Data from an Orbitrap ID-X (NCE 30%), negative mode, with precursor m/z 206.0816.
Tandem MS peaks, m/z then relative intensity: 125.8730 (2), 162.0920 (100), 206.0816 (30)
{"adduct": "[M-H]-", "neutral_mass": "207.0895", "formula": "C11H13NO3", "smiles": "O=C(O)c1cc2c([nH]c1=O)CCCCC2"}
